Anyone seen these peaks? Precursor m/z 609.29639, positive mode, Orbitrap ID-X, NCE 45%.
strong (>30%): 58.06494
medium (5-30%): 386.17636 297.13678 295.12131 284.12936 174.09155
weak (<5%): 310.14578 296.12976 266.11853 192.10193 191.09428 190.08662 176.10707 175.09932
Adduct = [M]+
Formula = C37H41N2O6+
Diagnostic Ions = 58.06494 = dimethyliminium
Class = Organic oxygen compounds > Organooxygen compounds > Ethers
Groups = phenol; methoxy; tertiary amine; quaternary ammonium; benzene ring
Name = tubocurarine chloride
Smiles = c1(O)c(OC)cc2c3c1Oc1ccc(cc1)CC1c4cc(c(OC)cc4CCN1C)Oc1cc(ccc1O)CC3[N+](C)(C)CC2
